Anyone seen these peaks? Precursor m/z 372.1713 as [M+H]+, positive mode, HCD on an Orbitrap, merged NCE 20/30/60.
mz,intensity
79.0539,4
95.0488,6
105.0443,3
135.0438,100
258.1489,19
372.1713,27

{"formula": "C20H22FN3O3", "smiles": "COc1ccccc1C(=O)N1CC2CCCC2(COc2ncc(F)cn2)C1", "name": "5-fluoro-2-{[2-(2-methoxybenzoyl)-octahydrocyclopenta[c]pyrrol-3a-yl]methoxy}pyrimidine"}
